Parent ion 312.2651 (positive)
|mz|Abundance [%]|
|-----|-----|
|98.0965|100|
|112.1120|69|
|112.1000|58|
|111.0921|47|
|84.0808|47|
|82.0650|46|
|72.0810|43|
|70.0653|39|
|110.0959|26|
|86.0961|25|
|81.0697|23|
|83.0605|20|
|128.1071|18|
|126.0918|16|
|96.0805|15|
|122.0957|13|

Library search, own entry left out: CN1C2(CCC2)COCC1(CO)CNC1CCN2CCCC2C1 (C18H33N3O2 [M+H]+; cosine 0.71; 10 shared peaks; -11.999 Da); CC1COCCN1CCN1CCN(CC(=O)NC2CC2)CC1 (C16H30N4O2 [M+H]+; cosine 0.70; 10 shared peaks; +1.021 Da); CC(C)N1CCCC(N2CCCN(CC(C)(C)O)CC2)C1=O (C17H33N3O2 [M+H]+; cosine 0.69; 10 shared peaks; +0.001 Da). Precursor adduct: [M+H]+. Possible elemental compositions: C17H33N3O2 (+1.8 ppm), C15H32F3N3 (+9.6 ppm), C12H31F2N7 (-9.9 ppm); 4 CHNOPSFCl formulas within 10 ppm. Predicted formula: C17H33N3O2. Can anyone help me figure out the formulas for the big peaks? 112.1120 C7H14N+, 112.1000 C6H12N2+, 98.0965 C6H12N+. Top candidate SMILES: CC1CCCN(C(=O)CN2CCCN(CC(C)(C)O)CC2)C1. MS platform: Bruker timsTOF Pro 2. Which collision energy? 60 eV. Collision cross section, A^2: 175.4.
